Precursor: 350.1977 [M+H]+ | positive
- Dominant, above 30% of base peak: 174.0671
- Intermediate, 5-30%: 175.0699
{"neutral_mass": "349.1903", "candidate_formulas": "C20H23N5O (+0.5 ppm), C18H28N3O2P (-4.3 ppm), C13H28N5O4P (+7.3 ppm), C17H27N5OS (-9.2 ppm); 30 CHNOPSFCl formulas within 10 ppm", "formula": "C20H23N5O", "smiles": "Cc1cc(C)n2ncc(C(=O)N3CCCC(Nc4ccccc4)C3)c2n1", "instrument": "Bruker timsTOF Pro 2", "collision_energy": "40 eV", "ccs": "178.6"}
